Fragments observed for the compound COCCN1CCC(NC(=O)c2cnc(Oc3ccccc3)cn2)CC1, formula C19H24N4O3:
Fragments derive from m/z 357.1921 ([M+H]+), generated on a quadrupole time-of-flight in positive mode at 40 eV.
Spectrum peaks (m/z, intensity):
82.066 [0.05] <C5H8N+>
84.081 [0.14] <C5H10N+>
88.076 [0.15] <C4H10NO+>
98.097 [0.05] <C6H12N+>
110.097 [0.20] <C7H12N+>
112.113 [0.03] <C7H14N+>
114.092 [0.07] <C6H12NO+>
140.108 [0.05] <C8H14NO+>
142.123 [1.00] <C8H16NO+>
171.056 [0.06] <C10H7N2O+>
198.067 [0.10] <C11H8N3O+>
199.052 [0.13] <C11H7N2O2+>
282.125 [0.05] <C16H16N3O2+>
357.192 [0.03] <C19H25N4O3+>
CCS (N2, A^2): 193.4
